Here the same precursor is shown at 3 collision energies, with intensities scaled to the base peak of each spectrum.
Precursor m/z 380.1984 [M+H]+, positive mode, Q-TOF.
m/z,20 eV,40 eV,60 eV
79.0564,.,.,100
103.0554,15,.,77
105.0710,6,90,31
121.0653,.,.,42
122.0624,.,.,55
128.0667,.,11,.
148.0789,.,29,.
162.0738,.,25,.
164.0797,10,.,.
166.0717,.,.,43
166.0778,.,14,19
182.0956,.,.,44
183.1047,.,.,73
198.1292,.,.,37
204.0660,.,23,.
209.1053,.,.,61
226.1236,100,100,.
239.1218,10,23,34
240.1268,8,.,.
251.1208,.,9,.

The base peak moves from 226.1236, C15H16NO+, at the lowest energy to 79.0564, C6H7+, at the highest.
Q: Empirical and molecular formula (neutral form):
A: C22H25N3O3
Q: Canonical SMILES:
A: CC(Oc1ccccc1NCc1noc(C2CCOCC2)n1)c1ccccc1
